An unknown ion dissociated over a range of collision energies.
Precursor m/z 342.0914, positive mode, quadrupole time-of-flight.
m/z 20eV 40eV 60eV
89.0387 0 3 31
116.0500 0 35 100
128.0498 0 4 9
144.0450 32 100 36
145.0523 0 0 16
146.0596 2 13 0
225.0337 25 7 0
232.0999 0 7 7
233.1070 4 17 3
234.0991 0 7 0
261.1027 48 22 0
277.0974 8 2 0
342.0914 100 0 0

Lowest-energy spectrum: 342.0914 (C17H16N3O3S+) on top. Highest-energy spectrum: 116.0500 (C8H6N+) on top.
{"adduct": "[M+H]+", "fragments": "261.1027 C17H13N2O+, 233.1070 C16H13N2+, 146.0596 C9H8NO+, 145.0523 C9H7NO+, 144.0450 C9H6NO+, 116.0500 C8H6N+, 89.0387 C7H5+", "formula": "C17H15N3O3S", "smiles": "NS(=O)(=O)c1ccc2c(c1)N(C(=O)c1cc3ccccn3c1)CC2", "name": "1-(indolizine-2-carbonyl)-2,3-dihydro-1H-indole-6-sulfonamide"}
